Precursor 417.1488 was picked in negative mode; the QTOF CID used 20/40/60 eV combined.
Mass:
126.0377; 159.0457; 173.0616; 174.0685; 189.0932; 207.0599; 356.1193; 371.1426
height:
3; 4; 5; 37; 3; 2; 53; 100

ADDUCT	[M+HCOO]-
NEUTRAL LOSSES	CH2O2 (formic acid from the adduct) to 371.1426
FORMULA	C20H24N2O3S
SMILES	COc1ccc2c(c1)C1(CCO2)CC1C(=O)NCc1nc(C(C)C)cs1
